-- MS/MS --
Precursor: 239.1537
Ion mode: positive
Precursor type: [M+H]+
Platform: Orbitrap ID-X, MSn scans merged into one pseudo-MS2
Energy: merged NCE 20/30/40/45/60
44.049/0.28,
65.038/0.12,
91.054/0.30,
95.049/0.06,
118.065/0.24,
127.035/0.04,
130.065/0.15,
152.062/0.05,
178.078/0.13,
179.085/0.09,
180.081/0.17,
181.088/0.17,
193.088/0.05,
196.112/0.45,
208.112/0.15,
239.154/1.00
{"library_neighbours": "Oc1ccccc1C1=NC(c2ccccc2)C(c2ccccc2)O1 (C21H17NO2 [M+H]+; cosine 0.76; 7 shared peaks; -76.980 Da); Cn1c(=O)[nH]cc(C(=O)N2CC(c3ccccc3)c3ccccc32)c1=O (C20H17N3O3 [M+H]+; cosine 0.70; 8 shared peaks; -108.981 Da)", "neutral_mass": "238.1470", "formula": "C16H18N2", "precursor_ion": "C16H19N2+", "fragments": "196.112 C14H14N+; 180.081 C13H10N+; 118.065 C8H8N+; 91.054 C7H7+; 44.049 C2H6N+", "diagnostic_ions": "91.054 = benzyl/tropylium", "groups": "tertiary amine; aniline nitrogen; benzene ring", "smiles": "CN1Cc2c(N)cccc2C(c2ccccc2)C1", "name": "Nomifensine"}
